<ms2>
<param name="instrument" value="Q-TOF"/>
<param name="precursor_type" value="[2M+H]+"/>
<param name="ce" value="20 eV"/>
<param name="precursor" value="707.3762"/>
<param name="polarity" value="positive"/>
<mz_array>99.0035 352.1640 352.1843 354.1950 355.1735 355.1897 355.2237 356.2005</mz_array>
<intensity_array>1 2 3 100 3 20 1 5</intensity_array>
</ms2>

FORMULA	C19H23N5O2
SMILES	Cn1c(=O)c2nc(CN3CCCc4ccccc4CC3)[nH]c2n(C)c1=O
